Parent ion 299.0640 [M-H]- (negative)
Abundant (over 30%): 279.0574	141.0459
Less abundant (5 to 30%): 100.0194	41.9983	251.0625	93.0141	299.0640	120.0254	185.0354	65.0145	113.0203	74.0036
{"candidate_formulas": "C16H10F2N2O2 (+0.8 ppm), C11H22ClO3PS (-1.0 ppm), C21H13Cl (+2.3 ppm); 30 CHNOPSFCl formulas within 5 ppm", "formula": "C16H10F2N2O2", "fragments": "279.0574 C16H8FN2O2-, 251.0625 C15H8FN2O-, 185.0354 C10H5N2O2-, 141.0459 C9H5N2-, 120.0254 C7H3FN-, 93.0141 C6H2F-, 65.0145 C3HN2-, 41.9983 CNO-", "smiles": "O=C(Nc1nc(-c2ccccc2)co1)c1ccc(F)cc1F", "instrument": "Orbitrap ID-X, MSn scans merged into one pseudo-MS2", "collision_energy": "merged NCE 20/30/40/60"}
